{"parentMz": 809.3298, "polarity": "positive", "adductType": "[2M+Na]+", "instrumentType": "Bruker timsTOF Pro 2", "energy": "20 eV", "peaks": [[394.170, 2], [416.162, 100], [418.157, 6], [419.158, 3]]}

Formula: C19H27N3O4S
Precursor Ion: C38H54N6NaO8S2+
